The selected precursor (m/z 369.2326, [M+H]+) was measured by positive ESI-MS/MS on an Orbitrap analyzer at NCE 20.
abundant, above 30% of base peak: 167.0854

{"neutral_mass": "368.2252", "formula": "C26H28N2", "fragments": "167.0854 C13H11+", "class": "Diphenylmethanes", "smiles": "C1CN(CC=Cc2ccccc2)CCN1C(c1ccccc1)c1ccccc1", "name": "cinnarizine"}
